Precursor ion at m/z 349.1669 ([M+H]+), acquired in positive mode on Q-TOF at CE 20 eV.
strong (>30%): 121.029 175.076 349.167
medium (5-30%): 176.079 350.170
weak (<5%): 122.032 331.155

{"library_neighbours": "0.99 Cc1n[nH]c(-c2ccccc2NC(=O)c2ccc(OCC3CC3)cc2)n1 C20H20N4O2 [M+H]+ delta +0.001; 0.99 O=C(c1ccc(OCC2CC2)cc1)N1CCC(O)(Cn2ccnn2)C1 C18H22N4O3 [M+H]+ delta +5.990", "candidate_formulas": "C20H20N4O2 (+2.9 ppm), C16H25FO7 (+3.4 ppm), C17H24N4O2S (-6.8 ppm); 60 CHNOPSFCl formulas within 10 ppm", "formula": "C20H20N4O2", "fragments": "175.076 C11H11O2+; 121.029 C7H5O2+", "groups": "amide; benzene ring", "name": "4-(cyclopropylmethoxy)-N-[2-(4-methyl-4H-1,2,4-triazol-3-yl)phenyl]benzamide", "smiles": "Cn1cnnc1-c1ccccc1NC(=O)c1ccc(OCC2CC2)cc1"}
